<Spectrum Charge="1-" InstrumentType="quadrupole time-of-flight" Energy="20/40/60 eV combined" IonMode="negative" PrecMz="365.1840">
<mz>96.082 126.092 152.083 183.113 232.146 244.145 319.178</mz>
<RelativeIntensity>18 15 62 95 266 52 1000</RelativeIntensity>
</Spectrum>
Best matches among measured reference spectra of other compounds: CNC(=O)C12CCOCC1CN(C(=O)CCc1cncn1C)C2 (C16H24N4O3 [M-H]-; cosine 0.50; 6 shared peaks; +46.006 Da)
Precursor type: [M+HCOO]-
Identify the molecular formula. C16H24N4O3
Write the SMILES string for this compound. CNC(=O)C12CCOCC1CN(C(=O)CCc1ccn(C)n1)C2
